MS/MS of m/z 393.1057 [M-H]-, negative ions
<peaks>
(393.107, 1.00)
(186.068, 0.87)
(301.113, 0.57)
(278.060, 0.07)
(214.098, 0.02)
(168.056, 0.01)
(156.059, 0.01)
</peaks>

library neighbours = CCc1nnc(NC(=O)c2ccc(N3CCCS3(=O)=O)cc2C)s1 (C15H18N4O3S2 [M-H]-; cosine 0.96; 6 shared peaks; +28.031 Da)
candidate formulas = C17H22N4O3S2 (-0.9 ppm), C16H22Cl2F2N4O (-2.3 ppm), C11H19ClF4N6O3 (-3.4 ppm), C16H23FO8S (+8.1 ppm), C13H19F5N2O6 (-8.5 ppm); 183 CHNOPSFCl formulas within 10 ppm
formula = C17H22N4O3S2
groups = amide, aniline nitrogen, sulfonamide, benzene ring
smiles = Cc1cc(N2CCCS2(=O)=O)ccc1C(=O)Nc1nnc(C(C)(C)C)s1
instrument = Bruker timsTOF Pro 2
collision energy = 20/40/60 eV combined
ccs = 207.0
